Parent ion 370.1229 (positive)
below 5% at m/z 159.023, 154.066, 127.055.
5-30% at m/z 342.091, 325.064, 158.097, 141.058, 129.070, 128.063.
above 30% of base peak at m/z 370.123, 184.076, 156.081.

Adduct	[M+H]+
Candidate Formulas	C14H22F3N3OS2 (0.0 ppm), C19H19N3O3S (+2.5 ppm), C19H22ClF2NS (+7.2 ppm), C16H20F5NOS (-8.0 ppm); 102 CHNOPSFCl formulas within 10 ppm
Formula	C19H19N3O3S
Fragments	342.091 C17H16N3O3S+, 325.064 C17H13N2O3S+, 184.076 C12H10NO+, 158.097 C11H12N+, 156.081 C11H10N+, 127.055 C10H7+
Neutral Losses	C2H4 (ethylene) to 342.091
Groups	ester, amide, benzene ring, pyridine, thiazole
Smiles	CCOC(=O)c1sc(NC(=O)c2cc3cc(C)ccc3nc2C)nc1C
Instrument	Bruker timsTOF Pro 2
Collision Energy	20/40/60 eV combined
Ccs	194.7
